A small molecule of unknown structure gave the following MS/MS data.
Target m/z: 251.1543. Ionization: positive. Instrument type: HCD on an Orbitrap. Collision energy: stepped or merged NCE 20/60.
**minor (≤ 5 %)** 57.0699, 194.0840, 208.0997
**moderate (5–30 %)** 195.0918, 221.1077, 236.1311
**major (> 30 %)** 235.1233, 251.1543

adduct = [M+H]+
formula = C17H18N2
smiles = CC(C)(C)c1ccc(-c2nc3ccccc3[nH]2)cc1
